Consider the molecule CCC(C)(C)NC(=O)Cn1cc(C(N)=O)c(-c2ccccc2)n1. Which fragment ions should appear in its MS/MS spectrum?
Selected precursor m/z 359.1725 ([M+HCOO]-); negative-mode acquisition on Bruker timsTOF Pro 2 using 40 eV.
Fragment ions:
x:97.041, h:118 / x:143.060, h:90 / x:155.062, h:448 / x:157.077, h:145 / x:182.048, h:348 / x:183.056, h:999 / x:186.066, h:398 / x:200.082, h:50 / x:313.168, h:38
Collision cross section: 186.7
